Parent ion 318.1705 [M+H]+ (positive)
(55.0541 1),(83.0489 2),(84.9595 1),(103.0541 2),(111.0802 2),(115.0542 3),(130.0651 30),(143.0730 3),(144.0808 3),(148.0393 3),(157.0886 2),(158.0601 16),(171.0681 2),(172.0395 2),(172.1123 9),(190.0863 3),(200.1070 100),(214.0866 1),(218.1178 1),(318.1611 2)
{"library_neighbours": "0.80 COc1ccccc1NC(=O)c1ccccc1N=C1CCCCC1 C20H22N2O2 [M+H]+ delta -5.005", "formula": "C18H23NO4", "precursor_ion": "C18H24NO4+", "rdbe": "8", "class": "Organoheterocyclic compounds / Indoles and derivatives", "smiles": "CCCN1C(=O)C(O)(C2COC(C)(C)CC2=O)c2ccccc21", "instrument": "Orbitrap ID-X", "collision_energy": "stepped or merged NCE 15/20/60"}
